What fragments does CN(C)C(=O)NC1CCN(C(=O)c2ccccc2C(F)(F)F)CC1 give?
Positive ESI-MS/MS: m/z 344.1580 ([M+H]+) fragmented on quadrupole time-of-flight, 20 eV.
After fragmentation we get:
+++ [>30%]: 299.101 [C14H14F3N2O2+], 344.159 [C16H21F3N3O2+]. ++ [5-30%]: 173.021 [C8H4F3O+], 72.045 [C3H6NO+], 256.095 [C13H13F3NO+], 279.094 [C14H13F2N2O2+], 324.153 [C16H20F2N3O2+], 236.088 [C13H12F2NO+].
Ion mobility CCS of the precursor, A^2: 170.0
